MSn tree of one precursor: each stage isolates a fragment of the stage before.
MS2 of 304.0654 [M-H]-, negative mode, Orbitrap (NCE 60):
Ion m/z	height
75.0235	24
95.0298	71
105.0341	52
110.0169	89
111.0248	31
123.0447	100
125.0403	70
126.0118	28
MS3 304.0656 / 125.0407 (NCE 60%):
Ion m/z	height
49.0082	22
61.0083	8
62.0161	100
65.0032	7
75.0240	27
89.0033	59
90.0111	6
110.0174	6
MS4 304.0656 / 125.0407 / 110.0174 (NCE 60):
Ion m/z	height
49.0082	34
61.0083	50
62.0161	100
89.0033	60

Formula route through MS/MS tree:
C12H15FNO5S-, minus C5H9NO4S gives C7H6FO-, minus CH3 gives C6H3FO-
Best-fit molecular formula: C12H16FNO5S. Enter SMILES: CCCN(CC(=O)O)S(=O)(=O)c1ccc(OC)c(F)c1.
